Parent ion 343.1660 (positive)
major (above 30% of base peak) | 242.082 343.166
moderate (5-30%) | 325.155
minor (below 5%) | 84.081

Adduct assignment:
[M+H]+
Candidate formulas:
C19H22N2O4 (+2.2 ppm), C20H23FN2S (+6.2 ppm), C15H24FN4O2P (-9.8 ppm); 56 CHNOPSFCl formulas within 10 ppm
Molecular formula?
C19H22N2O4
Ion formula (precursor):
C19H23N2O4+
What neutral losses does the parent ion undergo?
H2O (water) to 325.155
Substructure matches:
amide; alcohol; benzene ring; piperidine; furan
Report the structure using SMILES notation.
O=C(c1cccc(NC(=O)c2ccc(CC)o2)c1)N1CCCC(O)C1
Which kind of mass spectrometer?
Bruker timsTOF Pro 2
CE:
20 eV
Collision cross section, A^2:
186.0
